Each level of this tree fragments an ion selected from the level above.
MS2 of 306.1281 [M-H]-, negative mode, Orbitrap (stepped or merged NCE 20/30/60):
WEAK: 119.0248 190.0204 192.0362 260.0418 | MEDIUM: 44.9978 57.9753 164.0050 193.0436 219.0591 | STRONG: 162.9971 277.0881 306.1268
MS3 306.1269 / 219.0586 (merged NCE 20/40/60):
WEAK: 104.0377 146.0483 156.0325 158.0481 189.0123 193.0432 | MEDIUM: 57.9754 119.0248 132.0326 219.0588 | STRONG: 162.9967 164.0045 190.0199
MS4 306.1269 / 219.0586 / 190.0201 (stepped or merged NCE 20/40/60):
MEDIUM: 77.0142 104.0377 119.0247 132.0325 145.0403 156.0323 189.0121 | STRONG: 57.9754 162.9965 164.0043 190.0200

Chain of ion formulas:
C15H20N3O2S-, minus C4H9NO gives C11H11N2OS-, minus C2H5 gives C9H6N2OS-
Question: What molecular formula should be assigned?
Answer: C15H21N3O2S
Question: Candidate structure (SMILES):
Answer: S(CCN1CCOCC1)c1nc2ccc(OCC)cc2[nH]1
Question: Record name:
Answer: Fabomotizole
